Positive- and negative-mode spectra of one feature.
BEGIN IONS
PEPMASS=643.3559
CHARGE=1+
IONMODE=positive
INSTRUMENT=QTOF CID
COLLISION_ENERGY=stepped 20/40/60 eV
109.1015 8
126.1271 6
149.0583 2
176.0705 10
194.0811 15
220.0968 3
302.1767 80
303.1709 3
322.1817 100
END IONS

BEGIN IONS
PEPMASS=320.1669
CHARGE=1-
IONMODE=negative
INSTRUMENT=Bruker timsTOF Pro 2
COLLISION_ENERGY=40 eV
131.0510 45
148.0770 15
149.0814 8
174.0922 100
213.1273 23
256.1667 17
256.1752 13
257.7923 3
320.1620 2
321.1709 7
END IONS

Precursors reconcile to 321.1743 from 643.3559 as [2M+H]+, 321.1742 from 320.1669 as [M-H]-.
{"formula": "C18H24FNO3", "fragments": "from the [2M+H]+ precursor, 322.1817 C18H25FNO3+; 194.0811 C10H12NO3+; 176.0705 C10H10NO2+; 126.1271 C8H16N+; 109.1015 C8H13+", "name": "4-(2-{[1-(4-fluorocyclohexyl)ethyl]carbamoyl}ethyl)benzoic acid", "smiles": "C(CC(=O)NC(C)C1CCC(F)CC1)c1ccc(C(=O)O)cc1"}
